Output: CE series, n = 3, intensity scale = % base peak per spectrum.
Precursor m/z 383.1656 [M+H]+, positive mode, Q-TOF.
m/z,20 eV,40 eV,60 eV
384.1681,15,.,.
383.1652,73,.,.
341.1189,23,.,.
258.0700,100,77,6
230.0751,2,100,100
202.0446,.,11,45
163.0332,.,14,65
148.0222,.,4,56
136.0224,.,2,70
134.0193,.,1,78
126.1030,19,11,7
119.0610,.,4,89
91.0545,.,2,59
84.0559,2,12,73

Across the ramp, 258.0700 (C13H12N3OS+) is the base peak at the low end and 230.0751 (C12H12N3S+) at the high end.
1. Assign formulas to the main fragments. 341.1189 C16H17N6OS+, 258.0700 C13H12N3OS+, 230.0751 C12H12N3S+, 202.0446 C10H8N3S+, 126.1030 C6H12N3+, 84.0559 C3H6N3+
2. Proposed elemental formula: C19H22N6OS
3. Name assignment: 2-[(5-cyclopropyl-1-phenyl-1H-1,2,4-triazol-3-yl)sulfanyl]-N-[1-(propan-2-yl)-1H-pyrazol-5-yl]acetamide
4. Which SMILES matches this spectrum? CC(C)n1nccc1NC(=O)CSc1nc(C2CC2)n(-c2ccccc2)n1
